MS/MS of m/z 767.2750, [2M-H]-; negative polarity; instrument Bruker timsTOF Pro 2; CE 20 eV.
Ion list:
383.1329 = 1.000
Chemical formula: C20H18F2N4O2
Peak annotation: 383.1329 C20H17F2N4O2-
